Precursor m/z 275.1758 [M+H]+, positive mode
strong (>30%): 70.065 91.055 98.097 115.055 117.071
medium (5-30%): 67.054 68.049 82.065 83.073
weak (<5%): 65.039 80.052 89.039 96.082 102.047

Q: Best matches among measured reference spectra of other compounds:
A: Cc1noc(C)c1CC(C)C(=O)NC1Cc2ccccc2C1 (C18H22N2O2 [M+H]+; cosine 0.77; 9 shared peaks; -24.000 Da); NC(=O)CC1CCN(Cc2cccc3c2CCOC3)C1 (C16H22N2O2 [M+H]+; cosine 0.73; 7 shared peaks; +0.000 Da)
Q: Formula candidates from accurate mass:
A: C16H22N2O2 (+1.4 ppm), C11H23ClN6 (+4.6 ppm), C11H22F4N2O (+6.2 ppm); 8 CHNOPSFCl formulas within 10 ppm
Q: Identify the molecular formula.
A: C16H22N2O2
Q: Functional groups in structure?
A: alcohol, urea, benzene ring
Q: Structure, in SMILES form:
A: CN(CC1(O)CCC1)C(=O)NC1Cc2ccccc2C1
Q: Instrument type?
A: Bruker timsTOF Pro 2
Q: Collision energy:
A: 60 eV
Q: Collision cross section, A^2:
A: 168.5
